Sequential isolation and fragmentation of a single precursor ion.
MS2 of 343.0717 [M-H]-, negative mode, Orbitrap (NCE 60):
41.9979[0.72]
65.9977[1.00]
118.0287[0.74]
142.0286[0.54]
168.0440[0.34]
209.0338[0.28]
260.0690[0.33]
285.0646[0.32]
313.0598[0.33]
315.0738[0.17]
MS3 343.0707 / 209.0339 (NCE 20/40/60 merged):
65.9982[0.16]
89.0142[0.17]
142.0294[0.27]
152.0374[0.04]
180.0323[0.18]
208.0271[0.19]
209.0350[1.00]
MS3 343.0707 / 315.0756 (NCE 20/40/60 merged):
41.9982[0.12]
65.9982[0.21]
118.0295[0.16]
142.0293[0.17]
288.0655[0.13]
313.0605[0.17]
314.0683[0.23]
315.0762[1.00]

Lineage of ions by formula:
C20H11N2O4-, minus CO gives C19H11N2O3-
1. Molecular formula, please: C20H12N2O4
2. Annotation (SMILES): N#Cc1c(-c2ccc3c(c2)OCO3)c2c([nH]c1=O)-c1ccccc1OC2
